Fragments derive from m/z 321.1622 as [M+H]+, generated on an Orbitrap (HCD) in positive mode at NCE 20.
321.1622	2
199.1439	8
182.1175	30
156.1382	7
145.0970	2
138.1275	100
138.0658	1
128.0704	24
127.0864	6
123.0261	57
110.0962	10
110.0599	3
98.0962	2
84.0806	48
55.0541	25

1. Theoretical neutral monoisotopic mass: 320.1558
2. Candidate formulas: C12H25ClN6S (-0.2 ppm), C17H24N2O2S (-2.9 ppm), C9H23ClF2N6O2 (+3.2 ppm); 18 CHNOPSFCl formulas within 5 ppm
3. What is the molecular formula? C17H24N2O2S
4. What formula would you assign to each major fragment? 182.1175 C10H16NO2+; 138.1275 C9H16N+; 123.0261 C7H7S+; 84.0806 C5H10N+; 55.0541 C4H7+
5. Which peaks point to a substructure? 84.0806 = tetrahydropyridinium (piperidine type)
6. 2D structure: O=C(NC1CC1c1ccsc1)N1CCC(OC2CCC2)CC1
